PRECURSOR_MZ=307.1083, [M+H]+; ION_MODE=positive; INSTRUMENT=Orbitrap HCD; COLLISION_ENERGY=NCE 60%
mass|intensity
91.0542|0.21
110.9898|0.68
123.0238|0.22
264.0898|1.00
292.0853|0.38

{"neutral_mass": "306.1004", "candidate_formulas": "C18H14N2O3 (+1.9 ppm), C7H17ClF2N6O3 (-2.8 ppm), C16H19O4P (-3.5 ppm), C8H20F2N4O2S2 (+4.7 ppm); 26 CHNOPSFCl formulas within 5 ppm", "formula": "C18H14N2O3", "fragments": "292.0853 C17H12N2O3+; 264.0898 C16H12N2O2+; 91.0542 C7H7+", "smiles": "COc1ccc(-c2nc3c(=O)n(C)c4ccccc4c3o2)cc1"}
